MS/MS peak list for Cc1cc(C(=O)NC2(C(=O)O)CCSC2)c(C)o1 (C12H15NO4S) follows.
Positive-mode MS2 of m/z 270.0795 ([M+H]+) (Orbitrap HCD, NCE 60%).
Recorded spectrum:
strong (>30%): 43.018 81.033 123.044
medium (5-30%): 53.038
weak (<5%): 67.054 95.049
